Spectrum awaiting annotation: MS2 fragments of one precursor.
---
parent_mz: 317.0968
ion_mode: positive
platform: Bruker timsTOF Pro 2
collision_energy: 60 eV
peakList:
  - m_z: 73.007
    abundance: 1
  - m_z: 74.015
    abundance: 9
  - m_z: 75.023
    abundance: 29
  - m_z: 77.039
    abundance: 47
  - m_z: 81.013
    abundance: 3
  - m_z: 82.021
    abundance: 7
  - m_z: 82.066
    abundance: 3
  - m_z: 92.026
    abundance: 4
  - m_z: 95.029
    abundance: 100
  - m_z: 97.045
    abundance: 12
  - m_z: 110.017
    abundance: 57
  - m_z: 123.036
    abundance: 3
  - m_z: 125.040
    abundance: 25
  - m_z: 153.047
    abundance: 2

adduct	[M+H]+
formula	C13H17FN2O4S
smiles	COc1cc(S(=O)(=O)N2CC(C)C(C(N)=O)C2)ccc1F
name	(3S,4S)-1-(4-fluoro-3-methoxybenzenesulfonyl)-4-methylpyrrolidine-3-carboxamide
